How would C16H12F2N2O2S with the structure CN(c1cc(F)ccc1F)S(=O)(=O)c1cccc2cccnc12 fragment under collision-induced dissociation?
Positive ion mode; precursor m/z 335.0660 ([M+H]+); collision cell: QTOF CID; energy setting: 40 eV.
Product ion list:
w (up to 5%):
101.040; 130.064 [C9H8N+]; 176.017; 236.075
m (5 to 30%):
192.012 [C9H6NO2S+]
s (over 30%):
128.050; 142.047 [C7H6F2N+]; 143.055
